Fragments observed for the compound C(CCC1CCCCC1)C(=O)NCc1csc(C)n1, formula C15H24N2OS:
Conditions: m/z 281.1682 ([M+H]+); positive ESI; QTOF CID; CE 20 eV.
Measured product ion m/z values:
112.0221   0.76 (C5H6NS+), 129.0487   1.00 (C5H9N2S+), 135.1175   0.12 (C10H15+), 281.1689   0.79 (C15H25N2OS+)
